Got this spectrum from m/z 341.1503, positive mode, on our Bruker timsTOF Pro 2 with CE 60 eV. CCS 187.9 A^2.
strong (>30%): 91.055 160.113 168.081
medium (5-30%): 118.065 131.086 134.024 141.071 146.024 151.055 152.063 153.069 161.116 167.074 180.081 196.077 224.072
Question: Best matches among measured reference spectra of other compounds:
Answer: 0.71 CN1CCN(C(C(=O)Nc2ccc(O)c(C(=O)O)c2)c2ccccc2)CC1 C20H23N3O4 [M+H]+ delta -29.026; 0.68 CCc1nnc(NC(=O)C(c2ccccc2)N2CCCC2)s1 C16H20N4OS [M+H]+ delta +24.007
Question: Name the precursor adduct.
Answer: [M+H]+
Question: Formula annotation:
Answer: C19H20N2O4
Question: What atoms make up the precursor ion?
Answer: C19H21N2O4+
Question: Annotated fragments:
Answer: 168.081 C12H10N+; 160.113 C11H14N+; 91.055 C7H7+
Question: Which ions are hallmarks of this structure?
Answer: 91.055 = benzyl/tropylium
Question: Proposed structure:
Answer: c1(C(=O)O)cc(NC(=O)C(c2ccccc2)N2CCCC2)ccc1O
